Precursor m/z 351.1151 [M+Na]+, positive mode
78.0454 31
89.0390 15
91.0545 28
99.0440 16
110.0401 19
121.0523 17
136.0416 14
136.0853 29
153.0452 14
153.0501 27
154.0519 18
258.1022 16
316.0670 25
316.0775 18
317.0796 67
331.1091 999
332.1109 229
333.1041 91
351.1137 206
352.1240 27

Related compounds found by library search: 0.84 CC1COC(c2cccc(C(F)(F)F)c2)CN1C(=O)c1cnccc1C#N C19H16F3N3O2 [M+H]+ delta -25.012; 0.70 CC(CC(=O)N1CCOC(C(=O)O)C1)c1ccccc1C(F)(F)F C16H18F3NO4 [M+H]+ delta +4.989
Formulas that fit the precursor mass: C15H21FN2O3S (+0.6 ppm), C16H25O3PS (-1.0 ppm), C26H16 (+2.1 ppm), C17H19F3O3 (-8.4 ppm); 58 CHNOPSFCl formulas within 10 ppm
Formula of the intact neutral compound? C15H21FN2O3S
Give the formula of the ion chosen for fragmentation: C15H21FN2NaO3S+
Assign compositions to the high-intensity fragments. 333.1041 C15H19FN2NaO2S+; 331.1091 C15H20N2NaO3S+; 78.0454 C6H6+
Neutral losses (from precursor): H2O (water) to 333.1041, FH (hydrogen fluoride) to 331.1091
Elucidated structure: FC1(c2ccccc2C)CCN(C(=O)CN(C)S(C)(=O)=O)C1
Which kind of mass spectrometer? Bruker timsTOF Pro 2
CE: stepped 20/40/60 eV
Collision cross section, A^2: 185.1
